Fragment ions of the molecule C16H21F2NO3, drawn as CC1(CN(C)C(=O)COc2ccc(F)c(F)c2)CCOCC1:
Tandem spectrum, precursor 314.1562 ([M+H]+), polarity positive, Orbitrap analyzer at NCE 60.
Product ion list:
big peaks (above 30% of base peak): 143.0299 [C7H5F2O+],115.0349 [C6H5F2+],67.0538 [C5H7+],55.0539 [C4H7+] | mid-size peaks (5-30%): 44.0493 [C2H6N+],95.0851 [C7H11+],69.0695 [C5H9+]
